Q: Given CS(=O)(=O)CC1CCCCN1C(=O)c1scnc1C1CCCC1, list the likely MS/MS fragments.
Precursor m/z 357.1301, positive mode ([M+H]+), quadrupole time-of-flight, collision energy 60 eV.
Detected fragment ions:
126.038 , 100 C6H8NS+; 162.038 , 92 C9H8NS+; 135.027 , 78 C8H7S+; 91.055 , 74; 118.066 , 58; 81.071 , 38 C6H9+; 124.022 , 36 C6H6NS+; 136.023 , 35 C7H6NS+; 79.055 , 35 C6H7+; 180.048 , 29 C9H10NOS+; 245.166 , 26; 136.076 , 23
CCS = 179.2
